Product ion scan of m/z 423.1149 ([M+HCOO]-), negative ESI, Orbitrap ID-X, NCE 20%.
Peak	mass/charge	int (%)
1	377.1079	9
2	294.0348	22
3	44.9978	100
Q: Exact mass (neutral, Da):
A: 378.1167
Q: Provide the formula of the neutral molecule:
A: C17H16F6N2O
Q: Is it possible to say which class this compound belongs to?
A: Quinolines and derivatives / 4-quinolinemethanols
Q: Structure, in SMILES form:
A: OC(c1cc(C(F)(F)F)nc2c(C(F)(F)F)cccc12)C1CCCCN1
Q: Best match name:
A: mefloquine
